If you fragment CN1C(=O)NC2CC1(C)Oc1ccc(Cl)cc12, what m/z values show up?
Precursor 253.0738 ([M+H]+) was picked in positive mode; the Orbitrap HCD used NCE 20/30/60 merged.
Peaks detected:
- dominant [over 30%]: 179.026
- intermediate [5 to 30%]: 253.074 116.062 115.054 144.057
- minor [up to 5%]: 56.049 210.068
